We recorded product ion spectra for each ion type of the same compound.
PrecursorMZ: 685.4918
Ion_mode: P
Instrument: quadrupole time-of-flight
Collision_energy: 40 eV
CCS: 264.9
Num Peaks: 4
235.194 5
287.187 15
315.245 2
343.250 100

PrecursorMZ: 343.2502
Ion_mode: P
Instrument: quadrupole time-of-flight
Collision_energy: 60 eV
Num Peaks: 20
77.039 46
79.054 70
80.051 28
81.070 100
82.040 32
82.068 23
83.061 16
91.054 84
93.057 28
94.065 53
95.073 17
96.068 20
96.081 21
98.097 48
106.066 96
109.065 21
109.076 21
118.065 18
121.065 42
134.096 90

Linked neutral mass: 342.2423 from 685.4918 as [2M+H]+; 342.2429 from 343.2502 as [M+H]+
Give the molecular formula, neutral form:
C20H30N4O
What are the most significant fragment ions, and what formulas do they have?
from the [2M+H]+ precursor, 343.250 C20H31N4O+, 287.187 C16H23N4O+
What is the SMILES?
Cc1cccc(OC2CCCCC2NCc2cn(C(C)(C)C)nn2)c1
